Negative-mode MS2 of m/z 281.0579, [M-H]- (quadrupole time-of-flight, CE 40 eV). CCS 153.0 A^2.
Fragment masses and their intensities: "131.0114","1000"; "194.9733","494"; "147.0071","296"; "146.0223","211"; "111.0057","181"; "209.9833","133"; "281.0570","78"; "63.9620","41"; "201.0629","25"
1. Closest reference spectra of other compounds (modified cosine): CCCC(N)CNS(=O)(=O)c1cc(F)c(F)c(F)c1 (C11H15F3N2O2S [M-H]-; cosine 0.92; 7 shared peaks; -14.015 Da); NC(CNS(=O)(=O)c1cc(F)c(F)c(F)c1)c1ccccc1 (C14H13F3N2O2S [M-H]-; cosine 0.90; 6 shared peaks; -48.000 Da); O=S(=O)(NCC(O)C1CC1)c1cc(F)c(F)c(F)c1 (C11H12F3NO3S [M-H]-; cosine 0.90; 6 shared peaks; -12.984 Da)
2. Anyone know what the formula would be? C10H13F3N2O2S
3. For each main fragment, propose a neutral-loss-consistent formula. 194.9733 C6H2F3O2S-, 131.0114 C6H2F3-, 111.0057 C6HF2-, 63.9620 O2S-
4. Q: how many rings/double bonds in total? 4
5. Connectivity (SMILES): CC(C)(CN)NS(=O)(=O)c1cc(F)c(F)c(F)c1
